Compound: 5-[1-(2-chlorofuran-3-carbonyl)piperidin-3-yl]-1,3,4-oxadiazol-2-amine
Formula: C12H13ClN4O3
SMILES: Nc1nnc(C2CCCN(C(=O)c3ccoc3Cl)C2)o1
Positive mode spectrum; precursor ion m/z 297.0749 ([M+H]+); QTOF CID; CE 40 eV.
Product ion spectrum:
>30%: 128.974 [C5H2ClO2+]
5-30%: 86.963,152.082 [C7H10N3O+]
<5%: 72.984 [C3H2Cl+],225.043
